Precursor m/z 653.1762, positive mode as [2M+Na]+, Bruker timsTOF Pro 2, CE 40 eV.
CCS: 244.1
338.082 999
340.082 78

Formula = C17H17NO3S
Precursor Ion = C34H34N2NaO6S2+
Fragments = 338.082 C17H17NNaO3S+
